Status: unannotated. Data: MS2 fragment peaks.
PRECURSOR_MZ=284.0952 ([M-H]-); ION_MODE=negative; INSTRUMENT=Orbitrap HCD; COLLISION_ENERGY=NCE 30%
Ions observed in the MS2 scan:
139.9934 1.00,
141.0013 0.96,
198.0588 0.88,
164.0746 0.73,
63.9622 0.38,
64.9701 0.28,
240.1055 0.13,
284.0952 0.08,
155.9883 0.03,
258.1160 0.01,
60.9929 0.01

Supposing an [M-H]- ion, M works out to 284.0952 + 1.0073 = 285.1025 Da.
5 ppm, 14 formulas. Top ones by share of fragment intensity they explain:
C7H20N5O3PS +0.1 ppm, 97%
C8H20ClN5O2S -0.5 ppm, 32%
C13H19NO4S -3.5 ppm, 100%
C11H13F2N5O2 -4.4 ppm, 40%
best_formula=C13H19NO4S ppm_error=-3.5 rdbe=5
Fragment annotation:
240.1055 C12H18NO2S-, loss of carbon dioxide (CO2)
198.0588 C9H12NO2S-, loss of C4H6O2
164.0746 C6H14NO2S-, loss of C7H4O2
141.0013 C6H5O2S-, loss of C7H13NO2
139.9934 C6H4O2S-, loss of C7H14NO2
64.9701 HO2S-, loss of C13H17NO2
63.9622 O2S-, loss of C13H18NO2
Rough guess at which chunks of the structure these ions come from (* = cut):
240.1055 *c1ccc(S(=O)(=O)N(CCC)CCC)cc1
164.0746 *S(=O)(=O)N(CCC)CCC
141.0013 *c1ccc(S(*)(=O)=O)cc1
139.9934 *c1ccc(S(*)(=O)=O)cc1
Verdict: probenecid, formula C13H19NO4S, SMILES CCCN(CCC)S(=O)(=O)c1ccc(C(=O)O)cc1.
What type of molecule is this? Benzenoids > Benzene and substituted derivatives > Benzenesulfonamides
